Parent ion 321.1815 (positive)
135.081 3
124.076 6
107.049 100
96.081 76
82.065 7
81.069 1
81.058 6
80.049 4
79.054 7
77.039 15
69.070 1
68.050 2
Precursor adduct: [M+H]+. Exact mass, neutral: 320.1736. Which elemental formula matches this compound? C17H24N2O4. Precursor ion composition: C17H25N2O4+. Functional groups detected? amide; alcohol; benzene ring; piperidine. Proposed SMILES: c1cc(CC(=O)N2CCCC(O)(CC(N)=O)C2)ccc1OCC. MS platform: Bruker timsTOF Pro 2. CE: 60 eV. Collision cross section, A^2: 176.5.
